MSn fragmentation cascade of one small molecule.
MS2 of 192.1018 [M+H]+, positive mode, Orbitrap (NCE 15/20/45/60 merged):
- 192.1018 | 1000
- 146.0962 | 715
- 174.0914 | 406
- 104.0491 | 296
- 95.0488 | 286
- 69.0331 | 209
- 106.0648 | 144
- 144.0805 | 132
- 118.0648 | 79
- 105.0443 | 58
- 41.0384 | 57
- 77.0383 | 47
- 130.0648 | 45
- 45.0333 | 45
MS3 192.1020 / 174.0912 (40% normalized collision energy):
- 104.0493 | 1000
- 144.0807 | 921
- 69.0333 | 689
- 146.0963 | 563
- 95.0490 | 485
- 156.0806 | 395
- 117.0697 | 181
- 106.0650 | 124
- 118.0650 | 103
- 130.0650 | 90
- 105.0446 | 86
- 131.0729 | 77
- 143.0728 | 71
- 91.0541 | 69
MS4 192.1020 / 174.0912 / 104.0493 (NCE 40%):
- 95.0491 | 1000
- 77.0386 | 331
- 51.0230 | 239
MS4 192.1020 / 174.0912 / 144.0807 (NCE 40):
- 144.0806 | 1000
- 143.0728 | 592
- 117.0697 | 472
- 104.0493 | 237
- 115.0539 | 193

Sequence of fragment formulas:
C11H14NO2+, minus H2O gives C11H12NO+, minus C4H6O gives C7H6N+
C11H14NO2+, minus H2O gives C11H12NO+, minus CH2O gives C10H10N+
Q: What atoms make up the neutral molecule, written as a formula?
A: C11H13NO2
Q: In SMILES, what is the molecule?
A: O=C(O)C1CCN(c2ccccc2)C1
